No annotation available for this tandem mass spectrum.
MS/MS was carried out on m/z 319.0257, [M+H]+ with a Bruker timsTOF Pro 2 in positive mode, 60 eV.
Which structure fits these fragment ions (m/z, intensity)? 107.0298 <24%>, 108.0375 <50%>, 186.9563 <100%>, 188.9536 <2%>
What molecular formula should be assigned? C12H13BrF2N2O. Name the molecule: (2S,4R)-1-[(2-bromo-6-fluorophenyl)methyl]-4-fluoropyrrolidine-2-carboxamide. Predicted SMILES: NC(=O)C1CC(F)CN1Cc1c(F)cccc1Br.
